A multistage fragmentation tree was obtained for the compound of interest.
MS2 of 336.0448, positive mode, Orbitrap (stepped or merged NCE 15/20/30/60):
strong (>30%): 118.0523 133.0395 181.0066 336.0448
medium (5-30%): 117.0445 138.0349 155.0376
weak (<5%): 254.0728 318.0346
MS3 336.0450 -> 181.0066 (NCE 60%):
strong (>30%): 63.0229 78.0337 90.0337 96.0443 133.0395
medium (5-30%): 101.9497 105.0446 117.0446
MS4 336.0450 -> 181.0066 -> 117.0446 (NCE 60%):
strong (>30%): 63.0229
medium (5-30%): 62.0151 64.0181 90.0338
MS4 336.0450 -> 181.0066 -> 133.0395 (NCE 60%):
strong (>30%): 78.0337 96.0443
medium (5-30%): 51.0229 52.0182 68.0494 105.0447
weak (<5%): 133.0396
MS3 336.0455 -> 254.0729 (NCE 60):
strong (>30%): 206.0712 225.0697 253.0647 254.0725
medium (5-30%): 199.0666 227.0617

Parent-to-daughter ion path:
C14H11FN3O4S+ -(C7H6FNO2)-> C7H5N2O2S+ -(O2S)-> C7H5N2+
C14H11FN3O4S+ -(C7H6FNO2)-> C7H5N2O2S+ -(OS)-> C7H5N2O+
Q: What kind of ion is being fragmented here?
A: [M+H]+
Q: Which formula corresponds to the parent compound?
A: C14H10FN3O4S
Q: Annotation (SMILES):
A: O=C(O)c1cc(F)ccc1NS(=O)(=O)c1c[nH]c2ncccc12
